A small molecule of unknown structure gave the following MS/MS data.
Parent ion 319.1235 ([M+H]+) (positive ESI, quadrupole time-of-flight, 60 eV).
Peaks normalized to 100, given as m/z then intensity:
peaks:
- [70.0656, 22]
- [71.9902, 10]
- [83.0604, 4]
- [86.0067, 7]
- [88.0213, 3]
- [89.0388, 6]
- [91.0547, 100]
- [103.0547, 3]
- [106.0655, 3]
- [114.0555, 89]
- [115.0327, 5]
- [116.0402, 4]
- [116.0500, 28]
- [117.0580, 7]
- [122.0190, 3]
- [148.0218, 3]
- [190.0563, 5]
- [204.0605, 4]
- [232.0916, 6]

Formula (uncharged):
C15H18N4O2S
2D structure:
CN(CCN1CCOC1=O)c1nnc(Cc2ccccc2)s1
Known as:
3-{2-[(5-benzyl-1,3,4-thiadiazol-2-yl)(methyl)amino]ethyl}-1,3-oxazolidin-2-one
